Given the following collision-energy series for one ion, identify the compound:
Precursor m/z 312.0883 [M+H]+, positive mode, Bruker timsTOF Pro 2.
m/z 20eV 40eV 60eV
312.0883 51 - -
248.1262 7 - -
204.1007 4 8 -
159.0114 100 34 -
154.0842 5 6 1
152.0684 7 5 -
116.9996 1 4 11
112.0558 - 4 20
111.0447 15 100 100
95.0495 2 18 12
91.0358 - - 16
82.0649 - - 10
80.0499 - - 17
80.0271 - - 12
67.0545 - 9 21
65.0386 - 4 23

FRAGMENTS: 159.0114 C6H7O3S+; 116.9996 C4H5O2S+; 112.0558 C6H7FN+; 95.0495 C6H7O+; 91.0358 C4H5F2+; 80.0499 C5H6N+; 67.0545 C5H7+; 65.0386 C5H5+
FORMULA: C12H16F3NO3S
SMILES: Cc1cc(S(=O)(=O)N2CC(C)(CC(F)(F)F)C2)c(C)o1
